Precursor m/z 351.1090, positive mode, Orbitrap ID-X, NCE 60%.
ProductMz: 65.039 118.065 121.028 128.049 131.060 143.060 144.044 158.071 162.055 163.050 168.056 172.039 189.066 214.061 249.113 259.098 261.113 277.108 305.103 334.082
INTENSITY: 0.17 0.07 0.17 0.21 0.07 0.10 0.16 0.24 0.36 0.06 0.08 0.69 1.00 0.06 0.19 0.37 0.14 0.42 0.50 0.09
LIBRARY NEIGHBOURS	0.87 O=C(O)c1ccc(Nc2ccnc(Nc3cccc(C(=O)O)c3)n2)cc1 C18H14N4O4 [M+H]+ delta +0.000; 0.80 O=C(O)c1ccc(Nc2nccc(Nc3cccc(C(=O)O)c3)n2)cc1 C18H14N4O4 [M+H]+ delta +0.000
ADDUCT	[M+H]+
CANDIDATE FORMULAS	C18H14N4O4 (+0.6 ppm), C18H20ClFN2S (-0.7 ppm), C14H21F2N2O2PS (-3.5 ppm), C12H23N4O2PS2 (+4.9 ppm); 51 CHNOPSFCl formulas within 5 ppm
FORMULA	C18H14N4O4
FRAGMENTS	334.082 C18H12N3O4+, 305.103 C17H13N4O2+, 277.108 C16H13N4O+, 261.113 C16H13N4+, 259.098 C16H11N4+, 214.061 C11H8N3O2+, 168.056 C10H6N3+, 121.028 C7H5O2+
SMILES	O=C(O)c1cccc(Nc2ccnc(Nc3cccc(C(=O)O)c3)n2)c1
